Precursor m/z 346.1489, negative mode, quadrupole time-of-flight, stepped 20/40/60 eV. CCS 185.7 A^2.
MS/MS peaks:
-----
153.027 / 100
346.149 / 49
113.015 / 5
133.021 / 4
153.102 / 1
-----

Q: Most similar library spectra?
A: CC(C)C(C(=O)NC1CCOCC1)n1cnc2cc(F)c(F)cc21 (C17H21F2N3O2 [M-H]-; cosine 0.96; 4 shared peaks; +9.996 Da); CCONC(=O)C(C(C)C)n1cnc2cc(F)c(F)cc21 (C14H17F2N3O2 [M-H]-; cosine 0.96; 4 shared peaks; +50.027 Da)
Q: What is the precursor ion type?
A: [M-H]-
Q: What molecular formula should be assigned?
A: C17H19F2N5O
Q: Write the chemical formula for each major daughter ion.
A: 153.027 C7H3F2N2-, 133.021 C7H2FN2-, 113.015 C7HN2-
Q: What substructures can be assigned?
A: amide, benzene ring, imidazole, pyrazole, aryl fluoride
Q: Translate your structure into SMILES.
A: c1c(F)c(F)cc2c1ncn2C(C(=O)Nc1cnn(CC)c1)C(C)C
